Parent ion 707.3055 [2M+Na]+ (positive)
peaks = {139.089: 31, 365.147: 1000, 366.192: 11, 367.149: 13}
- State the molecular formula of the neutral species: C19H22N2O4
- Assign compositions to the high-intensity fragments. 365.147 C19H22N2NaO4+
- Degree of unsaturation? 10
- Predicted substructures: amide, methoxy, benzene ring, pyrrolidine, furan
- Structure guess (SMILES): C(Cc1ccc(-c2ccc(OC)cc2)o1)C(=O)N1CCC(C(N)=O)C1
- What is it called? 1-{3-[5-(4-methoxyphenyl)furan-2-yl]propanoyl}pyrrolidine-3-carboxamide
- Which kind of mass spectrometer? Bruker timsTOF Pro 2
- Which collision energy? 60 eV
- Collision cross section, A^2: 249.8
